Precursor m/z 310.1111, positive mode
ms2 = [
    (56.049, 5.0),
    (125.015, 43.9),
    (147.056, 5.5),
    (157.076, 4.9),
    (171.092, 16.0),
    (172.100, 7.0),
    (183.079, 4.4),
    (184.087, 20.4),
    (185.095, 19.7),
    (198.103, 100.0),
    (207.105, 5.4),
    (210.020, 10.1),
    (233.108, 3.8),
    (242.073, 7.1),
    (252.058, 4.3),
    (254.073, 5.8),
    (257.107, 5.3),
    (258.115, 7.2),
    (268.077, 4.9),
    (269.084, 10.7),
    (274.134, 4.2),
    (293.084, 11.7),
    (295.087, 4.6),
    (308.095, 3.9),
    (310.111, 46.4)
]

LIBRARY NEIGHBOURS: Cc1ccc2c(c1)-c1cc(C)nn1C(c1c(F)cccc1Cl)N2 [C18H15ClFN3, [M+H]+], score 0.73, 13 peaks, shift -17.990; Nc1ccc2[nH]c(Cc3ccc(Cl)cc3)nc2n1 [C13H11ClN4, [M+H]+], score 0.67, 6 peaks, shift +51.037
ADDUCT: [M+H]+
CANDIDATE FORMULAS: C18H16ClN3 (+1.8 ppm), C7H19Cl2F2N7 (-2.9 ppm), C10H14F3N5O3 (-3.4 ppm), C17H21Cl2N (-4.1 ppm), C9H20N5O3PS (+4.5 ppm); 20 CHNOPSFCl formulas within 5 ppm
FORMULA: C18H16ClN3
FRAGMENTS: 198.103 C12H12N3+; 184.087 C11H10N3+; 125.015 C7H6Cl+
NAME: 5-(4-chlorophenyl)-2,7-dimethyl-5,6-dihydropyrazolo[1,5-c]quinazoline
SMILES: Cc1cc2n(n1)C(c1ccc(Cl)cc1)Nc1c(C)cccc1-2
INSTRUMENT: Orbitrap ID-X
COLLISION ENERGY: 45% (normalized)
